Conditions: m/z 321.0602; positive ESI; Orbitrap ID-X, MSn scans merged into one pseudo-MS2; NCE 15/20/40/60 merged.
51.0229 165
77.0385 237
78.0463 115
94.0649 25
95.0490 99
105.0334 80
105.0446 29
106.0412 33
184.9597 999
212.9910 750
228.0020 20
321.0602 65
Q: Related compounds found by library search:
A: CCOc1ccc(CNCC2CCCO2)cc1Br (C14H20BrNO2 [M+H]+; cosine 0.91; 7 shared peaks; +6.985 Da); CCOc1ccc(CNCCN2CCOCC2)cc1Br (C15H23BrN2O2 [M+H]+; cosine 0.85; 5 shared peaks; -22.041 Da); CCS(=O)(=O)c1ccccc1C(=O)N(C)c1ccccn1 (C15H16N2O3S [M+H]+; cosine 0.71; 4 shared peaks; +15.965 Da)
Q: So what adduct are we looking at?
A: [M+H]+
Q: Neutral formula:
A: C15H17BrN2O
Q: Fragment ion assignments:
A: 212.9910 C9H10BrO+, 184.9597 C7H6BrO+, 77.0385 C6H5+
Q: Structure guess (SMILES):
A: CCOc1ccc(CNCc2cccnc2)cc1Br
Q: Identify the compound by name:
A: 1-(3-bromo-4-ethoxyphenyl)-N-(pyridin-3-ylmethyl)methanamine
